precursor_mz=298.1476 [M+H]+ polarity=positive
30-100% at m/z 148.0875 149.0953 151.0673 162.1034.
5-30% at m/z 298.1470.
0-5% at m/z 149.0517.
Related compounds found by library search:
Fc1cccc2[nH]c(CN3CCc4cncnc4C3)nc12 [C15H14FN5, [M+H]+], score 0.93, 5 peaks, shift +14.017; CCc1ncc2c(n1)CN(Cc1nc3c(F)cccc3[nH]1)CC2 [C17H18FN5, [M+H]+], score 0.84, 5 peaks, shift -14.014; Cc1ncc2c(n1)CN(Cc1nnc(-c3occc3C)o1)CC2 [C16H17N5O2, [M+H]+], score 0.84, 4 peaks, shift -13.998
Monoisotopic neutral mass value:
297.1390
So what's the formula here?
C16H16FN5
Write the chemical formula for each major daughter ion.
162.1034 C9H12N3+, 151.0673 C8H8FN2+, 149.0953 C8H11N3+
Does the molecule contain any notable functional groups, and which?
tertiary amine, benzene ring, imidazole, pyrimidine, aryl fluoride
Structural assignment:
Cc1ncc2c(n1)CN(Cc1nc3c(F)cccc3[nH]1)CC2
Instrument:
Bruker timsTOF Pro 2
Which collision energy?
20 eV
